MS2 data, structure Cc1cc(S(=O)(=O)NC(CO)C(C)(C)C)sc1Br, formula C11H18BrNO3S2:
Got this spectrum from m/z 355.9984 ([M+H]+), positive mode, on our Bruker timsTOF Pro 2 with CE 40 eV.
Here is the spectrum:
>30%: 96.0034 [C5H4S+],162.9222 [C4H4BrS+],174.9216 [C5H4BrS+],190.9164,238.8836 [C5H4BrO2S2+]
5-30%: 83.0858 [C6H11+],130.9498,175.9293 [C5H5BrS+],177.9308,178.9346
